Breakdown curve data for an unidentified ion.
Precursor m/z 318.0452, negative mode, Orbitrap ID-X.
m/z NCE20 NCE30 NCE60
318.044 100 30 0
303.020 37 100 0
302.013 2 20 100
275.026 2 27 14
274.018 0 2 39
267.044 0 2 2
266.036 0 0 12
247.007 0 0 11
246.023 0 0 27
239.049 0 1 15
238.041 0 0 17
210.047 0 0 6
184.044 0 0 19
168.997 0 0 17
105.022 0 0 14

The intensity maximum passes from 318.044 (C15H10ClFN3O2-) at low energy to 302.013 (C14H6ClFN3O2-) at high energy.
Q: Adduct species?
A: [M-H]-
Q: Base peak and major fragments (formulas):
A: 303.020 C14H7ClFN3O2-; 302.013 C14H6ClFN3O2-; 274.018 C13H6ClFN3O-; 266.036 C14H5FN3O2-; 238.041 C13H5FN3O-
Q: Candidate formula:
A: C15H11ClFN3O2
Q: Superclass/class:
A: Organoheterocyclic compounds > Diazanaphthalenes > Benzodiazines
Q: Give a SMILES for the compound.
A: COc1cc2ncnc(Nc3ccc(F)c(Cl)c3)c2cc1O
